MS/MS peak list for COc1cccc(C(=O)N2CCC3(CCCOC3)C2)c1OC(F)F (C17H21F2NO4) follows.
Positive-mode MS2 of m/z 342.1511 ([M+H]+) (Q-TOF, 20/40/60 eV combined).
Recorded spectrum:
77.0395:2 79.0550:4 81.0707:4[C6H9+] 91.0549:3 93.0704:2[C7H9+] 95.0861:2[C7H11+] 111.0810:11[C7H11O+] 123.0810:2[C8H11O+] 135.0810:3[C9H11O+] 151.0394:4[C8H7O3+] 152.1075:22[C9H14NO+] 172.1137:45 183.0457:4[C9H8FO3+] 322.1465:100[C17H21FNO4+] 342.1518:12[C17H22F2NO4+]
